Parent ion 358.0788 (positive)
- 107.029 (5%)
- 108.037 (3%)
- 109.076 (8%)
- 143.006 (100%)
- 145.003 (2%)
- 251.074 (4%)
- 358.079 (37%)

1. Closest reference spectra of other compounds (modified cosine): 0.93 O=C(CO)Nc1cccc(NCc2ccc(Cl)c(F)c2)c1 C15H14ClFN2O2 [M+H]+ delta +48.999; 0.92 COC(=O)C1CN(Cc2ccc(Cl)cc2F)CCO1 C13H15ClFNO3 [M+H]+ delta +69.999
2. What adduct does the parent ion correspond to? [M+H]+
3. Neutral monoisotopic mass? 357.0714
4. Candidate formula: C15H17ClFN3O2S
5. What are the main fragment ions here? 251.074 C13H13ClFN2+; 143.006 C7H5ClF+; 109.076 C6H9N2+; 107.029 C7H4F+
6. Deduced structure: Cn1cc(C2CS(=O)(=O)CCN2Cc2c(F)cccc2Cl)cn1
7. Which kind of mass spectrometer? Bruker timsTOF Pro 2
8. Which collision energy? stepped 20/40/60 eV
9. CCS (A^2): 176.7
